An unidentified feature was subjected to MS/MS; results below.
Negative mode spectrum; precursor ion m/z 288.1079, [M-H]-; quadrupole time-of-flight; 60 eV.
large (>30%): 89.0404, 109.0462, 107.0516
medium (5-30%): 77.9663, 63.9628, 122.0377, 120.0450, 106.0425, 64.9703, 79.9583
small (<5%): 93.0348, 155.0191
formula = C13H20FNO3S
groups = alcohol; sulfonamide; benzene ring; aryl fluoride
smiles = Cc1cccc(S(=O)(=O)NC(CO)C(C)(C)C)c1F
